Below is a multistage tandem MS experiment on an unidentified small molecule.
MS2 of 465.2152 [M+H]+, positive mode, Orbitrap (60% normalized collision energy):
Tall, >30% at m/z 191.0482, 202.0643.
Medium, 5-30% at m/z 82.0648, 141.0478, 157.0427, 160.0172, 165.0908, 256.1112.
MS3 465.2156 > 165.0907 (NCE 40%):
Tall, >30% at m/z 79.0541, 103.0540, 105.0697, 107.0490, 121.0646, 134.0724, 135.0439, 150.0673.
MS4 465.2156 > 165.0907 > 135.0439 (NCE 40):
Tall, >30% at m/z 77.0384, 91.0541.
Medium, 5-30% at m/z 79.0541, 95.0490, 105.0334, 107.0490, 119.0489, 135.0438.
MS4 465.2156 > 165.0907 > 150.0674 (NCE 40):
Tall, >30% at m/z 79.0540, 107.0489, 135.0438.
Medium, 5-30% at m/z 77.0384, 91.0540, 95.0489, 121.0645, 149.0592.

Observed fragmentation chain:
C22H33N4O5S+ -(C12H20N4O3S)-> C10H13O2+ -(C2H6)-> C8H7O2+
C22H33N4O5S+ -(C12H20N4O3S)-> C10H13O2+ -(CH3)-> C9H10O2+
Formula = C22H32N4O5S
Smiles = COc1ccc(CCNC(=O)C2CCN(S(=O)(=O)c3cn(C(C)C)cn3)CC2)cc1OC
Name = N-[2-(3,4-DIMETHOXYPHENYL)ETHYL]-1-{[1-(PROPAN-2-YL)-1H-IMIDAZOL-4-YL]SULFONYL}PIPERIDINE-4-CARBOXAMIDE
